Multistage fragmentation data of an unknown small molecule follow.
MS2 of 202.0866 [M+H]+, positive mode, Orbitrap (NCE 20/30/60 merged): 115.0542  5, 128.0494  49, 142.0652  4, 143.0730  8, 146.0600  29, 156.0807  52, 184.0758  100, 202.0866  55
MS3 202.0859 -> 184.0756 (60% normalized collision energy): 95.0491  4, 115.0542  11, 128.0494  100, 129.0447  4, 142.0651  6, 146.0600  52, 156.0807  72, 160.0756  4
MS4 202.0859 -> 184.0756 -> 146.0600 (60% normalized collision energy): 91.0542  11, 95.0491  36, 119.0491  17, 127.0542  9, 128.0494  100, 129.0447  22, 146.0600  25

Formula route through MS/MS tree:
C12H12NO2+ -(H2O)-> C12H10NO+ -(C3H2)-> C9H8NO+
- Empirical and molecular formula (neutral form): C12H11NO2
- Compound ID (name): 2-quinolinepropanoic acid
- Propose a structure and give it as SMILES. O=C(O)CCc1ccc2ccccc2n1
